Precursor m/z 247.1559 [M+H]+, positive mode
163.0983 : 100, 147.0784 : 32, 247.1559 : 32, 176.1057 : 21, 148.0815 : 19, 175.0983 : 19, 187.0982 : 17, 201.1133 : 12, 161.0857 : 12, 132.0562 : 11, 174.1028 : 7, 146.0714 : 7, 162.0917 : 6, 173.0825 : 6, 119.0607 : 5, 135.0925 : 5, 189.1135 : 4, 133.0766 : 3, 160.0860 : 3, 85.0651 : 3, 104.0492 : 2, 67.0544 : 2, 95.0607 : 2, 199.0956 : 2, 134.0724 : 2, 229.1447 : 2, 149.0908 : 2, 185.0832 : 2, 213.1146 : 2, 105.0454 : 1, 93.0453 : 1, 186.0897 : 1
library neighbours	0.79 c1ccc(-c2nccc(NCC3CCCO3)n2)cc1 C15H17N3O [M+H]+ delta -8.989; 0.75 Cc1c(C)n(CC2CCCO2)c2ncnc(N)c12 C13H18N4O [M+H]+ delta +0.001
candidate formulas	C13H18N4O (+2.3 ppm), C8H18F4N4 (+7.6 ppm), C12H22O5 (+7.7 ppm); 7 CHNOPSFCl formulas within 10 ppm
formula	C13H18N4O
fragments	187.0982 C10H11N4+; 175.0983 C9H11N4+; 163.0983 C8H11N4+
smiles	Cc1nn(C)c2nccc(NCC3CCCO3)c12
instrument	Bruker timsTOF Pro 2
collision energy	40 eV
ccs	156.2
